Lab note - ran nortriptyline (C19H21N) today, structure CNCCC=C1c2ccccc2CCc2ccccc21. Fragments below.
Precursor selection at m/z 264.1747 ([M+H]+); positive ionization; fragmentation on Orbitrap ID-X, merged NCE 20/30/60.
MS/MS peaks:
# ++ (5-30%)
115.0540 [C9H7+] / 155.0855 [C12H11+] / 178.0776 [C14H10+] / 203.0854 [C16H11+] / 205.1013 [C16H13+] / 218.1091 [C17H14+]
# +++ (above 30% of base peak)
91.0540 [C7H7+] / 105.0697 [C8H9+] / 117.0698 [C9H9+] / 191.0855 [C15H11+] / 233.1327 [C18H17+] / 264.1748 [C19H22N+]
